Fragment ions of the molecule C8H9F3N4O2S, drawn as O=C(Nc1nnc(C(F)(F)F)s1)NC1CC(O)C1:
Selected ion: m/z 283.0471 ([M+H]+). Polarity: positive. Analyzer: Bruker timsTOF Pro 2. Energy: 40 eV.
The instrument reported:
below 5% | 85.970,175.973
5-30% | 91.011,111.017,149.994,195.980
above 30% of base peak | 170.001
